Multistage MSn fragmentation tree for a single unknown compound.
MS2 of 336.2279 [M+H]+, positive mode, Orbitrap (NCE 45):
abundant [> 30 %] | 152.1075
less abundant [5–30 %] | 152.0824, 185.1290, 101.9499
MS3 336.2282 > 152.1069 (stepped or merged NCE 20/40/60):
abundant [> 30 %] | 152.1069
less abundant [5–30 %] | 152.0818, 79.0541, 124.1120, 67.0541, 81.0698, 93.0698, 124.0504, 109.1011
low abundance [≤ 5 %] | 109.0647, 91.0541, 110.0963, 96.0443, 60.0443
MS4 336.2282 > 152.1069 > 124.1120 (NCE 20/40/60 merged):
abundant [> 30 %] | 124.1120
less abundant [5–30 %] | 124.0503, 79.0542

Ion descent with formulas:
C18H30N3O3+ -(C9H16N2O2)-> C9H14NO+ -(CO)-> C8H14N+
Q: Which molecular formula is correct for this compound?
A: C18H29N3O3
Q: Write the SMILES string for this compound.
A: C1C(CC(=O)N2CCN(C(=O)C3CCCO3)CC2)CC2CCC1N2
